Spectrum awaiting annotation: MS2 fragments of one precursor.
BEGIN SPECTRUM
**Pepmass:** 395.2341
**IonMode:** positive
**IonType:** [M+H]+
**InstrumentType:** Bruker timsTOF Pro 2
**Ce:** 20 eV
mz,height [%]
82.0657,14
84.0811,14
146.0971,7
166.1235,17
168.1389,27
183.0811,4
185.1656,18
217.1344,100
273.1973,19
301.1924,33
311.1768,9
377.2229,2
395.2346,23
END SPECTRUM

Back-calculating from [M+H]+, 395.2341 - 1.0073 yields a neutral mass of 394.2268 Da.
53 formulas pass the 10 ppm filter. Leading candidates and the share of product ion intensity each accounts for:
C24H30N2O3 +3.0 ppm, 100%
C18H31N6O2P +5.6 ppm, 100%
C17H27FN8O2 +6.9 ppm, 100%
Coverage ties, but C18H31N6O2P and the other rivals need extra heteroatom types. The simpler C24H30N2O3 is right (+3.0 ppm; RDBE 11).
Going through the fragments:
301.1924 C18H25N2O2+, loss of C6H6O
273.1973 C17H25N2O+, loss of C7H6O2
217.1344 C13H17N2O+, loss of C11H14O2
185.1656 C10H21N2O+, loss of C14H10O2
168.1389 C10H18NO+, loss of C14H13NO2
Q: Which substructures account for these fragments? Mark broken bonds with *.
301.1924 *C(C(=O)NC1CCN(C(=O)CC(C)C)CC1)c1ccccc1
217.1344 *C(C(=O)NC1CCN(*)CC1)c1ccccc1
185.1656 *NC1CCN(C(=O)CC(C)C)CC1
168.1389 *C1CCN(C(=O)CC(C)C)CC1
Pretty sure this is CC(C)CC(=O)N1CCC(NC(=O)C(Oc2ccccc2)c2ccccc2)CC1 - formula checks out as C24H30N2O3.
Isomers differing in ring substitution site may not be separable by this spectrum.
